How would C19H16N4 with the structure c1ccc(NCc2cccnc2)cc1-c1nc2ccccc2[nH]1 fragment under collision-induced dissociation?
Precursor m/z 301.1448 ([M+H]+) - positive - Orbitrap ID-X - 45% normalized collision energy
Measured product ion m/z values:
m/z,intensity
92.049,6
93.057,11
182.084,14
209.095,100
301.145,26
